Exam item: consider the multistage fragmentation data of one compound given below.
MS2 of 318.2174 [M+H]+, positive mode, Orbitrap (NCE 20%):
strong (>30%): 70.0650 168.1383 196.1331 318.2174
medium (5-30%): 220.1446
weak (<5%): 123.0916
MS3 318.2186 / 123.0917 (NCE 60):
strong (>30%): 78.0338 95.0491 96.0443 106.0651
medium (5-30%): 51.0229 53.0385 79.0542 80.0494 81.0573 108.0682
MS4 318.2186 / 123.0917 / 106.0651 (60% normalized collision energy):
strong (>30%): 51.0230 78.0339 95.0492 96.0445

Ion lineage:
C18H28N3O2+, minus C11H17NO2 gives C7H11N2+, minus H3N gives C7H8N+
Neutral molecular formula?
C18H27N3O2
Translate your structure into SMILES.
CCc1cccnc1NC(=O)C1CCCN1C(=O)CC(C)(C)C
